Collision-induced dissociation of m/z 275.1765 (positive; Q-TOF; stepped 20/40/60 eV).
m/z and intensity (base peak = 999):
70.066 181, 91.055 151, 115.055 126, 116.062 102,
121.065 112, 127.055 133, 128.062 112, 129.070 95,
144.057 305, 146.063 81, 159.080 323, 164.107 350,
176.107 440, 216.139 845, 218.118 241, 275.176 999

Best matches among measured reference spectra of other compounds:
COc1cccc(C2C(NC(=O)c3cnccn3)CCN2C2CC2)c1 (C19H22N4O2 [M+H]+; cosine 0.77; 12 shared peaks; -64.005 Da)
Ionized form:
[M+H]+
Candidate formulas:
C9H22N8S (+1.5 ppm), C16H22N2O2 (+4.0 ppm), C13H26N2O2S (-8.3 ppm); 10 CHNOPSFCl formulas within 10 ppm
Formula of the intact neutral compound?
C16H22N2O2
Interpret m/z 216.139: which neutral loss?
C2H5NO
In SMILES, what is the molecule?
COc1cccc(C2C(NC(C)=O)CCN2C2CC2)c1
